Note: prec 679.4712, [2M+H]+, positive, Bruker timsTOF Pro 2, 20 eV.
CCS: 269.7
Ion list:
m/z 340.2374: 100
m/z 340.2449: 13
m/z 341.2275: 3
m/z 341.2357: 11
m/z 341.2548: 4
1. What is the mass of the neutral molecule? 339.2311
2. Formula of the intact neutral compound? C21H29N3O
3. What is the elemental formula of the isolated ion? C42H59N6O2+
4. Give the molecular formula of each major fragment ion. 340.2374 C21H30N3O+
